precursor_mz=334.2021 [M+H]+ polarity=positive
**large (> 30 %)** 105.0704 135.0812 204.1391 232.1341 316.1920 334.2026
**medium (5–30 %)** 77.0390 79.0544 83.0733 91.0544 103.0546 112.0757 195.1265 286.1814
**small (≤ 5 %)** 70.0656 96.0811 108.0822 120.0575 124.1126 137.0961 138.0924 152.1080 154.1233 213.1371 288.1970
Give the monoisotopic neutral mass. 333.1940. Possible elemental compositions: C19H27NO4 (+2.4 ppm), C17H32FNS2 (-3.6 ppm), C13H28N5O3P (+5.5 ppm), C20H28FNS (+6.5 ppm), C17H26F3NO2 (+9.8 ppm); 21 CHNOPSFCl formulas within 10 ppm. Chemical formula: C19H27NO4. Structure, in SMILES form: CCc1ccccc1OCC(=O)N1CCCC1C1COCCC1O. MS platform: Bruker timsTOF Pro 2. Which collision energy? stepped 20/40/60 eV. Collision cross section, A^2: 179.5.
